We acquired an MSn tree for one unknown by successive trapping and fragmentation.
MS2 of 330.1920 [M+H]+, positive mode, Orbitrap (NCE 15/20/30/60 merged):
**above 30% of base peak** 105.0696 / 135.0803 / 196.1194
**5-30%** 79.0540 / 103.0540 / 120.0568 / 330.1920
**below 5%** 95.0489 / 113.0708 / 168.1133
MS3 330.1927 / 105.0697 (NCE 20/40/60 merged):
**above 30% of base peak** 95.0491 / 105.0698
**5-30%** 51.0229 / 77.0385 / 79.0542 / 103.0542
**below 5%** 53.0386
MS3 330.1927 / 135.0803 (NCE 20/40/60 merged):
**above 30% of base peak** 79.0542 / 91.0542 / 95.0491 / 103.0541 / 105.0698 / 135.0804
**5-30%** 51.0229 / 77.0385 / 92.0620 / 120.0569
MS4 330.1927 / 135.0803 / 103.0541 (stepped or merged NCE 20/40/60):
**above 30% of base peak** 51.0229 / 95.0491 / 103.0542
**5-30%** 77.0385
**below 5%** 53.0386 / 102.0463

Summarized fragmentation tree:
C17H24N5O2+, minus C9H15N5O2 gives C8H9+
C17H24N5O2+, minus C8H13N5O gives C9H11O+, minus CH4O gives C8H7+
Molecular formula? C17H23N5O2
Give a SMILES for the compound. COc1cccc(C(C)N2CCN(C(=O)c3cnnn3C)CC2)c1
